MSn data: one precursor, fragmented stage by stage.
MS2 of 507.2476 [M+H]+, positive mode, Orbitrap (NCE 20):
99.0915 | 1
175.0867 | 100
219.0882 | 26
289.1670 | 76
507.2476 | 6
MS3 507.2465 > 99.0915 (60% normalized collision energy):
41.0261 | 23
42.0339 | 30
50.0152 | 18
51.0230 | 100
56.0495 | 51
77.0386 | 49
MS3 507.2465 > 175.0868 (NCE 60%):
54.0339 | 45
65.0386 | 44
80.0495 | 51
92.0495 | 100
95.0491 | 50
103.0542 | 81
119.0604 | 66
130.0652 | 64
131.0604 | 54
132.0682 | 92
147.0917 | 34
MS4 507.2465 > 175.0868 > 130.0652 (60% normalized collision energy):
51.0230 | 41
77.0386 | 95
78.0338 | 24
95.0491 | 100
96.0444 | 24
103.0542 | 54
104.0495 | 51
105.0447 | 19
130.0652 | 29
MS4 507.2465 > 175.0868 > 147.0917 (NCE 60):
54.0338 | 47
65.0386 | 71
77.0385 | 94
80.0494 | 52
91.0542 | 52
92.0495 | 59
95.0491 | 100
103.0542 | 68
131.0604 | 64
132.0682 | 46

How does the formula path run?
C25H31N8O4+ -(C20H20N6O4)-> C5H11N2+
C25H31N8O4+ -(C15H20N6O3)-> C10H11N2O+ -(CH3NO)-> C9H8N+
C25H31N8O4+ -(C15H20N6O3)-> C10H11N2O+ -(CO)-> C9H11N2+
{"formula": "C25H30N8O4", "class": "Organoheterocyclic compounds > Diazanaphthalenes > Naphthyridines", "smiles": "COCCNc1cc(NC(=O)N2CCCc3cc(CN4CCN(C)CC4=O)c(C=O)nc32)ncc1C#N", "name": "Roblitinib"}
